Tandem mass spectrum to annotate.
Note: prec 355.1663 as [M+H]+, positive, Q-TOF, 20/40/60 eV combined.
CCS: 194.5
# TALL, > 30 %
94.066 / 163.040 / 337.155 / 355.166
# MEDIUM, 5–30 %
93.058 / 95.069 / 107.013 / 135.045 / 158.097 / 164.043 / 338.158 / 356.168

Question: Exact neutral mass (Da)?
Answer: 354.1580
Question: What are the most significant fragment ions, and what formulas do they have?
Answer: 337.155 C20H21N2O3+; 163.040 C9H7O3+; 94.066 C6H8N+
Question: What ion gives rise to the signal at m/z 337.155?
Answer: C20H21N2O3+
Question: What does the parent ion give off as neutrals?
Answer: H2O (water) to 337.155
Question: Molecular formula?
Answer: C20H22N2O4
Question: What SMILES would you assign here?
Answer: O=C(c1ccc2c(c1)OCCO2)N1CCC(O)(Cc2ccncc2)CC1
Question: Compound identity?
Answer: 1-(2,3-dihydro-1,4-benzodioxine-6-carbonyl)-4-[(pyridin-4-yl)methyl]piperidin-4-ol
